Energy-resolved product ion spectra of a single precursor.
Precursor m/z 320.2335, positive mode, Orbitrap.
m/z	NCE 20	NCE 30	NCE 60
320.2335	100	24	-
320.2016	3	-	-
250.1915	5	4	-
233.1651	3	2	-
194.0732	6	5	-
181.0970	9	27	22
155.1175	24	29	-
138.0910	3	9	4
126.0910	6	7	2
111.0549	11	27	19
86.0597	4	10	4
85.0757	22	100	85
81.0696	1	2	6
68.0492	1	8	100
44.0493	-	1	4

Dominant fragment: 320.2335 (C18H30N3O2+) at low energy, 68.0492 (C4H6N+) at high energy.
adduct: [M+H]+
fragments: 181.0970 C9H13N2O2+; 155.1175 C8H15N2O+; 111.0549 C5H7N2O+; 85.0757 C4H9N2+; 68.0492 C4H6N+
formula: C18H29N3O2
smiles: CCCc1nc(C)c(CNC(=O)NC2CC2C2CCCCC2)o1
name: 3-[(1R,2S)-2-cyclohexylcyclopropyl]-1-[(4-methyl-2-propyl-1,3-oxazol-5-yl)methyl]urea
